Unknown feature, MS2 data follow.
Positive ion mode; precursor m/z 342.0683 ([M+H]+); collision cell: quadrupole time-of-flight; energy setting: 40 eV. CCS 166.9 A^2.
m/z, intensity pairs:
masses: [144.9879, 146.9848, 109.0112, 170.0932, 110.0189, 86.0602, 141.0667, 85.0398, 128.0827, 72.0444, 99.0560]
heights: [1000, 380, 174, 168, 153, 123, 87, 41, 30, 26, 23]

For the [M+H]+ case the neutral comes to 342.0683 - 1.0073 = 341.0610 Da.
106 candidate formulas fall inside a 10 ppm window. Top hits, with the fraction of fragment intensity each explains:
C9H11ClF3N7O2 -1.4 ppm, 100%
C9H13F2N5O5S +1.4 ppm, 100%
C12H15N5O3S2 -1.8 ppm, 100%
C14H16ClN3O3S +2.7 ppm, 100%
No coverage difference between C14H16ClN3O3S and C12H15N5O3S2 was observed; formula = C14H16ClN3O3S (+2.7 ppm, RDBE 8).
MS2 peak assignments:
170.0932 C7H12N3O2+, loss of C7H5ClOS
144.9879 C6H6ClS+, loss of C8H11N3O3
141.0667 C6H9N2O2+, loss of C8H8ClNOS
128.0827 C5H10N3O+, loss of C9H7ClO2S
110.0189 C6H6S+, loss of C8H11ClN3O3
109.0112 C6H5S+, loss of C8H12ClN3O3
86.0602 C4H8NO+, loss of C10H9ClN2O2S
85.0398 C3H5N2O+, loss of C11H12ClNO2S
Substructures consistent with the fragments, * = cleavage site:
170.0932 *N1CCOC(c2nnc(C)o2)C1
144.9879 *C(C)c1ccc(Cl)s1
110.0189 *c1ccc(C(*)C)s1
109.0112 *c1ccc(C(*)C)s1
What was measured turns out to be Cc1nnc(C2CN(C(=O)C(C)c3ccc(Cl)s3)CCO2)o1, i.e. C14H16ClN3O3S.
